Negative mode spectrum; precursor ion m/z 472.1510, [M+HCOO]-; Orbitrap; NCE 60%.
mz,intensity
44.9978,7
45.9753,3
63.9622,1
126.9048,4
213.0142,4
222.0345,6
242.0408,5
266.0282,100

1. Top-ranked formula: C18H23F6N3S
2. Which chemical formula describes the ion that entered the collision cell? C19H24F6N3O2S-
3. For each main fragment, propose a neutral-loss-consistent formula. 242.0408 C9H6F6N-, 213.0142 C8H3F6-
4. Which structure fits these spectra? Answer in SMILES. CN(C)C1CCCCC1NC(=S)NCc1cc(C(F)(F)F)cc(C(F)(F)F)c1
